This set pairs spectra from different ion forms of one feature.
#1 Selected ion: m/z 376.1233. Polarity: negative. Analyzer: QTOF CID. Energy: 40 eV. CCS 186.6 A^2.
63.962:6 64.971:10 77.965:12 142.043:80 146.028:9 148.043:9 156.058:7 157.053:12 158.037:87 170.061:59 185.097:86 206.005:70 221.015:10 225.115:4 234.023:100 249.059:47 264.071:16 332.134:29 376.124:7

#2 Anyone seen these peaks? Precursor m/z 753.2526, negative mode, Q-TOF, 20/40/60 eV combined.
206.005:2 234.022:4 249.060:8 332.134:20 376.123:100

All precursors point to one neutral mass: 377.1306 from 376.1233 as [M-H]-, 377.1299 from 753.2526 as [2M-H]-.
What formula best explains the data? C19H23NO5S. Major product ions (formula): from the [M-H]- precursor, 332.134 C18H22NO3S-; 249.059 C13H13O3S-; 234.023 C11H8NO3S-; 185.097 C13H13O-; 142.043 C10H6O-. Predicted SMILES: CCCOc1ccc(S(=O)(=O)N2CCC(C(=O)O)CC2)c2ccccc12.
